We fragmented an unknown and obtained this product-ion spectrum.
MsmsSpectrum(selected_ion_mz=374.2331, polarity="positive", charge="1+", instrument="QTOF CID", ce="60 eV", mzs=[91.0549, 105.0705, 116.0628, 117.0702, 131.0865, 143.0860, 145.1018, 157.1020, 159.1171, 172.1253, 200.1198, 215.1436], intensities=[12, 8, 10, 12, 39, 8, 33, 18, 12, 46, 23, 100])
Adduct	[M+H]+
Neutral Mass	373.2253
Fragments	215.1436 C15H19O+; 200.1198 C14H16O+; 172.1253 C13H16+; 145.1018 C11H13+; 131.0865 C10H11+
Formula	C22H31NO4
Groups	carboxylic acid, amide, benzene ring
Name	4-{[(5,5,8,8-tetramethyl-5,6,7,8-tetrahydronaphthalen-2-yl)formamido]methyl}oxane-4-carboxylic acid
Smiles	CC1(C)CCC(C)(C)c2cc(C(=O)NCC3(C(=O)O)CCOCC3)ccc21
